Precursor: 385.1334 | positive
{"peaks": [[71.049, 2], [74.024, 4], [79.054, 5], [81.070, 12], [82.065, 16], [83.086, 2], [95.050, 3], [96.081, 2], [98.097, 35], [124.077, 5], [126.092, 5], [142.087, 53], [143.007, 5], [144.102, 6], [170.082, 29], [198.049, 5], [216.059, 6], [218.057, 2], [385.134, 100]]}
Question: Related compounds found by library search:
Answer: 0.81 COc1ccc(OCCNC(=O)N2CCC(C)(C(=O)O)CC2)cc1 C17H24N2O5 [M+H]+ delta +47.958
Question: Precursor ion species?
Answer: [M+H]+
Question: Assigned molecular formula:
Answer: C18H22ClFN2O4
Question: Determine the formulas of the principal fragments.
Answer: 142.087 C7H12NO2+, 98.097 C6H12N+, 82.065 C5H8N+
Question: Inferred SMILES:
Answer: CC1(C(=O)O)CCN(C(=O)NC2CCOC2c2ccc(Cl)c(F)c2)CC1
Question: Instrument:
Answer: Bruker timsTOF Pro 2
Question: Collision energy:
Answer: 20/40/60 eV combined
Question: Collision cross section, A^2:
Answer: 193.4
